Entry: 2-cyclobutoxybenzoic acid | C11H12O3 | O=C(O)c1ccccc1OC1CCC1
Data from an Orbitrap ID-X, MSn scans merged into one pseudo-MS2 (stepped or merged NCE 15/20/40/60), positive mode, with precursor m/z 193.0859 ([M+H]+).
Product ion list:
peak(51.0229, 7)
peak(53.0385, 4)
peak(55.0541, 100)
peak(65.0385, 34)
peak(77.0384, 7)
peak(91.0542, 6)
peak(95.0490, 3)
peak(105.0334, 7)
peak(107.0491, 6)
peak(121.0283, 47)
peak(133.0284, 11)
peak(139.0390, 12)
peak(147.0805, 19)
peak(151.0390, 10)
peak(175.0755, 11)
